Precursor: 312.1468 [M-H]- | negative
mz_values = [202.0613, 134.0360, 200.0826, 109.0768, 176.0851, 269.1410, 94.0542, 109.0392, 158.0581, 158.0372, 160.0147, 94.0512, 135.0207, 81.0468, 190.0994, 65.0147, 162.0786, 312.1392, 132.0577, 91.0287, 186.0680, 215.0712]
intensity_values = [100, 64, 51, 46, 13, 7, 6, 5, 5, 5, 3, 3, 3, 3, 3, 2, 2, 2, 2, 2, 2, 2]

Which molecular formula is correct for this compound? C16H19N5O2
Identify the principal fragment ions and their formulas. 202.0613 C10H8N3O2-; 200.0826 C11H10N3O-; 160.0147 C7H2N3O2-; 158.0372 C8H4N3O-; 134.0360 C6H4N3O-; 109.0768 C6H9N2-; 94.0542 C5H6N2-
Structure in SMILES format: CC(C)c1cc(C(=O)Nc2ccc(NC(=O)C3CC3)nc2)n[nH]1
What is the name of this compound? N-(6-cyclopropaneamidopyridin-3-yl)-5-(propan-2-yl)-1H-pyrazole-3-carboxamide
Which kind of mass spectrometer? Bruker timsTOF Pro 2
Energy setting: 40 eV
CCS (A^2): 187.1
